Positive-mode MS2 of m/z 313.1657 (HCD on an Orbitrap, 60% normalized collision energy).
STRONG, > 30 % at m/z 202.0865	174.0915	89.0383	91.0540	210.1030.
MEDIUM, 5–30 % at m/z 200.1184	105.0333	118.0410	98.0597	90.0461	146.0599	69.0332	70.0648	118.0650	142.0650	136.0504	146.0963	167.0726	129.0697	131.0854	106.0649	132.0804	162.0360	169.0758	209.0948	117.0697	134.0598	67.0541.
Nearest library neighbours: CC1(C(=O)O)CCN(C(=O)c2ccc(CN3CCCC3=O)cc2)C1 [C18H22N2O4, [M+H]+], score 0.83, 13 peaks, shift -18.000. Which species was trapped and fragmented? [M+H]+. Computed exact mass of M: 312.1586. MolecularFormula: C17H20N4O2. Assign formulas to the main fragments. 210.1030 C13H12N3+; 202.0865 C12H12NO2+; 174.0915 C11H12NO+; 91.0540 C7H7+; 89.0383 C7H5+. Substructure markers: 105.0333 = benzoyl; 91.0540 = benzyl/tropylium; 70.0648 = pyrrolinium (proline/pyrrolidine immonium). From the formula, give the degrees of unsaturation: 10. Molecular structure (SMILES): c1cc(C(=O)Nc2n[nH]c(C)c2C)ccc1CN1CCCC1=O.
